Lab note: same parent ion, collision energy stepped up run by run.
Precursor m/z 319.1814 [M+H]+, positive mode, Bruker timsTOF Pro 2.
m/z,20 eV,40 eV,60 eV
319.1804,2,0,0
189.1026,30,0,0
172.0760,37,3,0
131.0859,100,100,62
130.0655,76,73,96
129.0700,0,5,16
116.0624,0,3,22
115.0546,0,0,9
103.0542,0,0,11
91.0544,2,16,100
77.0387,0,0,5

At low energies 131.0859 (C10H11+) dominates the spectrum; 91.0544 (C7H7+) does so at high energies.
{"formula": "C21H22N2O", "smiles": "O=C(CCc1c[nH]c2ccccc12)NC1CCCc2ccccc21", "name": "3-(1H-indol-3-yl)-N-[(1R)-1,2,3,4-tetrahydronaphthalen-1-yl]propanamide"}
